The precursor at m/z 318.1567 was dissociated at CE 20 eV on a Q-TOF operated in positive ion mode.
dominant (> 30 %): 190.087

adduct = [M+H]+
formula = C15H19N5O3
rdbe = 9
groups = amide; aniline nitrogen; benzene ring; morpholine
smiles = CN(Cc1n[nH]c(=O)[nH]1)C(=O)c1ccc(N2CCOCC2)cc1
